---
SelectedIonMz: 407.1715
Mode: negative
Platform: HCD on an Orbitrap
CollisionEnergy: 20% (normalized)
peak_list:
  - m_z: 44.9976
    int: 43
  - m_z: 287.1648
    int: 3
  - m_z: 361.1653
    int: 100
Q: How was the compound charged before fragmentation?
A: [M+HCOO]-
Q: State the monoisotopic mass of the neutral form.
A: 362.1729
Q: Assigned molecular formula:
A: C20H26O6
Q: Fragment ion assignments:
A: 361.1653 C20H25O6-; 44.9976 CHO2-
Q: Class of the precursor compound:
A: Lipids and lipid-like molecules > Prenol lipids
Q: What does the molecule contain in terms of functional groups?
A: lactone, ketone, alcohol
Q: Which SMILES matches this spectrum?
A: C=C1C(=O)C23C(=O)OC4CCC(C)(C)C5C(O)OCC45C2CCC1C3O
Q: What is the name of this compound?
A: Enmein, 13-deoxy-19-hydroxy-, (19R)-
